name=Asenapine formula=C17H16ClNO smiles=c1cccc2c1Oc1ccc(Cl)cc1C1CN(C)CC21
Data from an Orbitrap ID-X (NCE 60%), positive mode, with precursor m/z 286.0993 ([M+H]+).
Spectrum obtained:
strong: m/z 44.0494 [C2H6N+] 166.0776 [C13H10+]
medium: m/z 165.0697 [C13H9+] 194.0724 [C11H13ClN+] 215.0257 [C13H8ClO+] 219.0804 [C16H11O+] 229.0412 [C14H10ClO+]
weak: m/z 42.0338 [C2H4N+] 91.0540 [C7H7+] 115.0540 [C9H7+] 132.0807 [C9H10N+] 144.0806 [C10H10N+] 191.0854 [C15H11+] 192.0931 [C15H12+] 201.0462 [C13H10Cl+] 202.0775 [C16H10+] 205.0648 [C15H9O+] 220.0880 236.1068 [C16H14NO+] 256.0518 [C15H11ClNO+]
